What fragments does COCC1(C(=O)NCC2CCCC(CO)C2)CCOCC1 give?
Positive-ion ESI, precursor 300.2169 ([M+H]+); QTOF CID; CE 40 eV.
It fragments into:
67.054 Th, 19 (C5H7+)
69.070 Th, 5 (C5H9+)
77.039 Th, 4 (C6H5+)
79.054 Th, 11 (C6H7+)
81.070 Th, 2 (C6H9+)
97.065 Th, 100 (C6H9O+)
109.101 Th, 7 (C8H13+)
Ion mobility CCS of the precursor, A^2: 171.1
